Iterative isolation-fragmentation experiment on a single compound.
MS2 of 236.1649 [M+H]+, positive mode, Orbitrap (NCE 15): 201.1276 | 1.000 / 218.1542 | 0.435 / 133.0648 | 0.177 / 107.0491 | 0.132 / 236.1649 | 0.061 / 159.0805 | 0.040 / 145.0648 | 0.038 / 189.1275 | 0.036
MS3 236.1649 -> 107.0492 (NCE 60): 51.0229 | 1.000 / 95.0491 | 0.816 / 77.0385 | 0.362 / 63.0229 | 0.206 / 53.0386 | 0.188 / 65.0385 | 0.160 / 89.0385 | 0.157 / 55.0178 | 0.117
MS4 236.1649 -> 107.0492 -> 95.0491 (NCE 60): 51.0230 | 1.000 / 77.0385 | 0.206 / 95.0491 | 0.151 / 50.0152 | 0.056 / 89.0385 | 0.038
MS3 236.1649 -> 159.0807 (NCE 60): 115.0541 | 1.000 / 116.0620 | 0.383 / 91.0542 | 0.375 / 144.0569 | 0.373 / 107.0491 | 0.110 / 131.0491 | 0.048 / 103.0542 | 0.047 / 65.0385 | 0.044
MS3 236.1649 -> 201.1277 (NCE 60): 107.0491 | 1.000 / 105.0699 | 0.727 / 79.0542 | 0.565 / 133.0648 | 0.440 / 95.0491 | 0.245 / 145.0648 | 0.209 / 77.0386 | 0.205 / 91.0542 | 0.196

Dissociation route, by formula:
C14H22NO2+ -(C7H15NO)-> C7H7O+ -(C)-> C6H7O+
C14H22NO2+ -(C3H11NO)-> C11H11O+
C14H22NO2+ -(H5NO)-> C14H17O+
Formula	C14H21NO2
Class	Organooxygen compounds / Alcohols and polyols
Smiles	NCC(c1ccc(O)cc1)C1(O)CCCCC1
